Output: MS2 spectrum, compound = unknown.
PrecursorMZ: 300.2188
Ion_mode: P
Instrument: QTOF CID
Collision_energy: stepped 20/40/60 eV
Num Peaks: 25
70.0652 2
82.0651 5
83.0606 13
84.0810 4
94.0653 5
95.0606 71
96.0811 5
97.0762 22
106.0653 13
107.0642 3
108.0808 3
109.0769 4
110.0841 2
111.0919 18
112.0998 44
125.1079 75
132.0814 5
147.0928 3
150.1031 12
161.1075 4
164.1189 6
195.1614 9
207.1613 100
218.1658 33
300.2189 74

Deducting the [M+H]+ adduct from the precursor gives 300.2188 - 1.0073 = 299.2115 Da.
There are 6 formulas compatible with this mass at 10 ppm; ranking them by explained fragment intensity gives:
C17H25N5 +1.8 ppm, 99%
C14H26FN5O -2.1 ppm, 90%
C14H29N5S -9.5 ppm, 90%
Most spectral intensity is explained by C17H25N5; it sits at +1.8 ppm with RDBE 8.
So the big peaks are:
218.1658 C13H20N3+, loss of C4H6N2
207.1613 C11H19N4+, loss of C6H7N
125.1079 C7H13N2+, loss of C10H13N3
112.0998 C6H12N2+, loss of C11H14N3
111.0919 C6H11N2+, loss of C11H15N3
97.0762 C5H9N2+, loss of C12H17N3
95.0606 C5H7N2+, loss of C12H19N3
Hence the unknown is n1ccccc1CCN1CCN(Cc2nccn2C)C(C)C1, corresponding to C17H25N5.
